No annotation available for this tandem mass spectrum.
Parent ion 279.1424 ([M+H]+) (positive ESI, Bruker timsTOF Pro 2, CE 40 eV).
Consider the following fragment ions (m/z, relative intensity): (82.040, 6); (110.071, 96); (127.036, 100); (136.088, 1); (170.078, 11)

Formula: C14H16F2N4
Name: [(2,6-difluorophenyl)methyl](1-{5H,6H,7H-pyrrolo[2,1-c][1,2,4]triazol-3-yl}ethyl)amine
Smiles: CC(NCc1c(F)cccc1F)c1nnc2n1CCC2
